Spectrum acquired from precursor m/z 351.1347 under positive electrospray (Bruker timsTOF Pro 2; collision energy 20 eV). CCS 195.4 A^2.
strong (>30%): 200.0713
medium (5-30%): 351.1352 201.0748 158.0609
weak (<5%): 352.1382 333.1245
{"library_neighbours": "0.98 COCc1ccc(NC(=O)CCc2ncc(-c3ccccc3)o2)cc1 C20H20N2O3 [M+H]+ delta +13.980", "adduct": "[M+H]+", "neutral_mass": "350.1267", "candidate_formulas": "C20H18N2O4 (+2.2 ppm), C12H22F4N2O3S (-3.7 ppm), C14H26ClF3O2S (-5.7 ppm), C15H16F2N6O2 (-8.2 ppm); 85 CHNOPSFCl formulas within 10 ppm", "formula": "C20H18N2O4", "precursor_ion": "C20H19N2O4+", "smiles": "c1cc(NC(=O)CCc2ncc(-c3ccccc3)o2)ccc1C(=O)OC"}
